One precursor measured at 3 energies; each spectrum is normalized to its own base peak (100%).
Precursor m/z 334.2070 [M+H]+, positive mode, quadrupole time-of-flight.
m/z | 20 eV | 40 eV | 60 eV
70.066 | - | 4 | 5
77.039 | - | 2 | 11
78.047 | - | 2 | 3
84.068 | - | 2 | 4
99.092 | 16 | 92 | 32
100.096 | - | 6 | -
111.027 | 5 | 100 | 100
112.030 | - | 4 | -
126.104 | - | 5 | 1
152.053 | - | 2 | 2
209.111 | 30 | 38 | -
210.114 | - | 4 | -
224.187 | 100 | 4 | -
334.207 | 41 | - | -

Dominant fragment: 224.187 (C11H22N5+) at low energy, 111.027 (C6H7S+) at high energy.
1. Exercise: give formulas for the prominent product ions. 224.187 C11H22N5+; 209.111 C11H17N2S+; 111.027 C6H7S+; 99.092 C5H11N2+
2. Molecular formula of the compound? C17H27N5S
3. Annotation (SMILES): CCCn1c(C)nnc1CN1CCN(C(C)c2ccsc2)CC1
